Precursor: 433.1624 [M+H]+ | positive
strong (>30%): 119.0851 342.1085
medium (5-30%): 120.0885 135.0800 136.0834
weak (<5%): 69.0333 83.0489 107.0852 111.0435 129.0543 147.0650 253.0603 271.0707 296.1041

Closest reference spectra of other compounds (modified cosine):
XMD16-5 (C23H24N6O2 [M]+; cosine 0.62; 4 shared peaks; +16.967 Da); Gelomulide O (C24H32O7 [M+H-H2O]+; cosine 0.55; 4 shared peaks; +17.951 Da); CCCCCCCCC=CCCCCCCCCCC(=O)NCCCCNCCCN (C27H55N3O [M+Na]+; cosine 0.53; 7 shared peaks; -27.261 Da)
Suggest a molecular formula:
C22H20N6O4
To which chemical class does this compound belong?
Ethers
Inferred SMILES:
Cc1cnc(NC(=O)c2cc(Oc3cnc(C(=O)N(C)C)nc3)c3cc(C)oc3c2)cn1
Instrument:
Orbitrap ID-X
Which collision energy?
NCE 30
